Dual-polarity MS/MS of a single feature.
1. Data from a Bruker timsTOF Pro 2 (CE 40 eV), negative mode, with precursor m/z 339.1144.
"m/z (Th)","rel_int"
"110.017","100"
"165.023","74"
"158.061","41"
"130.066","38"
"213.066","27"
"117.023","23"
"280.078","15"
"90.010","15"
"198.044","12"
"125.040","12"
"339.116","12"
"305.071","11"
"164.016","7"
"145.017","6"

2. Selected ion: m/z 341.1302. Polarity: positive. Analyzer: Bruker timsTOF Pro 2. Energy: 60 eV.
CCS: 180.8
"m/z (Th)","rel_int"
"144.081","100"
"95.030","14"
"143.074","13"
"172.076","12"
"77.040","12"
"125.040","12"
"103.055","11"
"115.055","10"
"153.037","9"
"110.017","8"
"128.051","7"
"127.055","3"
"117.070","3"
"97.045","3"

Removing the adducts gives 340.1217 from 339.1144 as [M-H]-, 340.1229 from 341.1302 as [M+H]+.
{"formula": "C19H17FN2O3", "fragments": "from the [M-H]- precursor, 213.066 C12H9N2O2-, 165.023 C8H4FNO2-, 158.061 C10H8NO-, 130.066 C9H8N-, 110.017 C6H3FO-", "smiles": "COc1cc(C(=O)NCc2cc3ccccc3n(C)c2=O)ccc1F"}
